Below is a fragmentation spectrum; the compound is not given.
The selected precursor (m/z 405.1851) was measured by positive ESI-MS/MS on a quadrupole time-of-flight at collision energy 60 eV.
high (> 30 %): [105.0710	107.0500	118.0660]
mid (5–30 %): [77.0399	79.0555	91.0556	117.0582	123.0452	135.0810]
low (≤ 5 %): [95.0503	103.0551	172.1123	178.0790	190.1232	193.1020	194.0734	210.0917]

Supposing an [M+H]+ ion, M works out to 405.1851 - 1.0073 = 404.1778 Da.
Accurate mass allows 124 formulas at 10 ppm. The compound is C21H28N2O4S (+2.1 ppm, 9 rings plus double bonds).
Explaining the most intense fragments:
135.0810 C9H11O+, loss of C12H18N2O3S
118.0660 C8H8N+, loss of C13H21NO4S
117.0582 C8H7N+, loss of C13H22NO4S
107.0500 C7H7O+, loss of C14H22N2O3S
105.0710 C8H9+, loss of C13H20N2O4S
103.0551 C8H7+, loss of C13H22N2O4S
91.0556 C7H7+, loss of C14H22N2O4S; benzyl/tropylium
79.0555 C6H7+, loss of C15H22N2O4S
77.0399 C6H5+, loss of C15H24N2O4S; phenyl
Fragment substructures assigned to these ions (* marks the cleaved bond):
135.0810 *c1ccc(OCC)cc1C
118.0660 *Cc1ccccc1CN*
117.0582 *Cc1ccccc1CN*
107.0500 *Oc1ccc(*)c(C)c1
Hit: 4-ethoxy-N-({2-[(3-hydroxypyrrolidin-1-yl)methyl]phenyl}methyl)-2-methylbenzene-1-sulfonamide, C21H28N2O4S, CCOc1ccc(S(=O)(=O)NCc2ccccc2CN2CCC(O)C2)c(C)c1
